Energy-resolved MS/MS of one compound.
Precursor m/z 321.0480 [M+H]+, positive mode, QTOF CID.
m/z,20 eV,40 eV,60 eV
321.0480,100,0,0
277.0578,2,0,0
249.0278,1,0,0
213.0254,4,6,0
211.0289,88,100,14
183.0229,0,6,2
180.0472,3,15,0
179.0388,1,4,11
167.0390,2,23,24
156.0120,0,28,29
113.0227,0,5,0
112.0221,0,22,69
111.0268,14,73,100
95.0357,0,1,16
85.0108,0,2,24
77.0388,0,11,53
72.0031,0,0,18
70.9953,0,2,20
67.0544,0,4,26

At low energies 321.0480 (C13H13N4O2S2+) dominates the spectrum; 111.0268 (C6H7S+) does so at high energies.
{"fragments": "211.0289 C7H7N4O2S+, 179.0388 C7H7N4S+, 167.0390 C6H7N4S+, 156.0120 C6H6NO2S+, 112.0221 C5H6NS+, 111.0268 C6H7S+, 85.0108 C4H5S+", "formula": "C13H12N4O2S2", "smiles": "Cc1nc(-c2nnc[nH]2)sc1C(=O)OCCc1cccs1"}
